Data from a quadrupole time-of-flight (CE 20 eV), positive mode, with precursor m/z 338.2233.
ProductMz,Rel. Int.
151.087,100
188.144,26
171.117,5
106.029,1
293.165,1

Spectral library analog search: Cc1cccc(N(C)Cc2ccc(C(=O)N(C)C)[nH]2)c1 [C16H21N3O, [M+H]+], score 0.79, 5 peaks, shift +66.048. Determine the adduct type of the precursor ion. [M+H]+. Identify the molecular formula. C21H27N3O. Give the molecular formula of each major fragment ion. 188.144 C13H18N+; 171.117 C13H15+; 151.087 C8H11N2O+. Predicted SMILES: CN(C)C(=O)c1ccc(CN2CC3CCCCC32c2ccccc2)[nH]1.
